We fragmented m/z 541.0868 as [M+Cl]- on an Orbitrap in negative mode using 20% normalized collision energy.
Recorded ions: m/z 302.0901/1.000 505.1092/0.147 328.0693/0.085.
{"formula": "C24H16F6N4O2", "fragments": "505.1092 C24H15F6N4O2-, 302.0901 C16H11F3N3-", "class": "Phenylpropanoids and polyketides > Stilbenes", "smiles": "N#Cc1ccc(CC(=NNC(=O)Nc2ccc(OC(F)(F)F)cc2)c2cccc(C(F)(F)F)c2)cc1", "name": "Metaflumizone"}
